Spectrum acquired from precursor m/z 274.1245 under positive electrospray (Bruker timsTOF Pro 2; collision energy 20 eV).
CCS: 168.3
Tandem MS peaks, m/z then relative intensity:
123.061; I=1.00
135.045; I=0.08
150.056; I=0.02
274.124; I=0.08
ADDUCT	[M+H]+
FORMULA	C16H16FNO2
FRAGMENTS	135.045 C8H7O2+, 123.061 C8H8F+
SMILES	Cc1ccc(F)c(CNCc2ccc(C(=O)O)cc2)c1
NAME	4-({[(2-fluoro-5-methylphenyl)methyl]amino}methyl)benzoic acid
